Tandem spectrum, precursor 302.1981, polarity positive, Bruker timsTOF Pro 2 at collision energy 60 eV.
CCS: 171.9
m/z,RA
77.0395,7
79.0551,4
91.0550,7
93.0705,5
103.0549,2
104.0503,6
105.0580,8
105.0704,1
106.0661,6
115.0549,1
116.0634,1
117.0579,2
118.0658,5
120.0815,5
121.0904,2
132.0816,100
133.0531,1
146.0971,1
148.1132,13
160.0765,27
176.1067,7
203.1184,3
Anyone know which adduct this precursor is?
[M+H]+
Molecular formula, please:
C16H23N5O
Q: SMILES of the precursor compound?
CCc1nc(C(C)C)ccc1C(=O)N(C)Cc1nncn1C
